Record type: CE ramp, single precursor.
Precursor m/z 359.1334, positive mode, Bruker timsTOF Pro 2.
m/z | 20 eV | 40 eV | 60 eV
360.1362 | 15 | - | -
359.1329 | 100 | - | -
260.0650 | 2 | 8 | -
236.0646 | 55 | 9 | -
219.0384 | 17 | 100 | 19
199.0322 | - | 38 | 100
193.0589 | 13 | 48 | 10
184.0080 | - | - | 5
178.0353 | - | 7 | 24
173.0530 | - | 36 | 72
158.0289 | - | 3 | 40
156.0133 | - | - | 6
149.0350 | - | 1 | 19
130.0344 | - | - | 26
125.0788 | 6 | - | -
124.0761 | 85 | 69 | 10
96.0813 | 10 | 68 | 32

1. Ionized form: [M+H]+
2. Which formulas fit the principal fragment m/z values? 236.0646 C8H9F3N3O2+; 219.0384 C8H6F3N2O2+; 193.0589 C7H8F3N2O+; 178.0353 C6H5F3N2O+; 158.0289 C6H4F2N2O+; 149.0350 C7H5N2O2+; 124.0761 C7H10NO+; 96.0813 C6H10N+
3. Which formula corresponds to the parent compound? C15H17F3N4O3
4. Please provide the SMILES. COc1cc(C(F)(F)F)ncc1NC(=O)NC1CC(=O)N(C2CC2)C1
5. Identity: 3-(1-cyclopropyl-5-oxopyrrolidin-3-yl)-1-[4-methoxy-6-(trifluoromethyl)pyridin-3-yl]urea
